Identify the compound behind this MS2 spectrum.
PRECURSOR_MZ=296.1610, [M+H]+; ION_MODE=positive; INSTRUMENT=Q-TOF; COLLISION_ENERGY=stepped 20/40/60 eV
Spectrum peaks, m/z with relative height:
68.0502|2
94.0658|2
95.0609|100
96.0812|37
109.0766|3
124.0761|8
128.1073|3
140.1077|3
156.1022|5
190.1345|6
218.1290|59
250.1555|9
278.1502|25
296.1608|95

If [M+H]+ is correct, the neutral compound is 296.1610 - 1.0073 = 295.1537 Da.
Within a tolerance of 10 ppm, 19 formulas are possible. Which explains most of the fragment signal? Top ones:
C14H21N3O4 +1.8 ppm, 100%
C8H22N7O3P +5.2 ppm, 100%
C12H18FN7O -6.7 ppm, 88%
Tied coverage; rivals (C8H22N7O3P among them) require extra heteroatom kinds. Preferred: C14H21N3O4, +1.8 ppm, RDBE 6.
Main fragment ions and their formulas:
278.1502 C14H20N3O3+, loss of water (H2O)
250.1555 C13H20N3O2+, loss of formic acid (or H2O + CO) (CH2O2)
218.1290 C12H16N3O+, loss of C2H6O3
96.0812 C6H10N+, loss of C8H12N2O4
95.0609 C5H7N2+, loss of C9H15NO4
Likely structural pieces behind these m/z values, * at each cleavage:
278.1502 *C(=O)C1(COC)CCCN(C(=O)Cn2cc(C)cn2)C1
250.1555 *C1(COC)CCCN(C(=O)Cn2cc(C)cn2)C1
218.1290 *CC1(*)CCCN(C(=O)Cn2cc(C)cn2)C1
95.0609 *Cn1cc(C)cn1
Confirmed: COCC1(C(=O)O)CCCN(C(=O)Cn2cc(C)cn2)C1 (C14H21N3O4).
